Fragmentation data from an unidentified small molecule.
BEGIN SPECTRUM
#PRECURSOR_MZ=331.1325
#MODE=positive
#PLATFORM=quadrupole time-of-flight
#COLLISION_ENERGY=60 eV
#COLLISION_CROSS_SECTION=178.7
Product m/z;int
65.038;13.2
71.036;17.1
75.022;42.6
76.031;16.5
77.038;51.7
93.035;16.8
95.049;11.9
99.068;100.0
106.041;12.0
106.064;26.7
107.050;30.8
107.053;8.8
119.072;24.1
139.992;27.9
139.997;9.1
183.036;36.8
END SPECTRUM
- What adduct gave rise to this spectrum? [M+H]+
- Anything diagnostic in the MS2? 77.038 = phenyl
- Proposed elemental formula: C14H22N2O5S
- Number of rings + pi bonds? 5
- Common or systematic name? N-(3-hydroxypropyl)-2-{4-[(propan-2-yl)sulfamoyl]phenoxy}acetamide
- Structure, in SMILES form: CC(C)NS(=O)(=O)c1ccc(OCC(=O)NCCCO)cc1
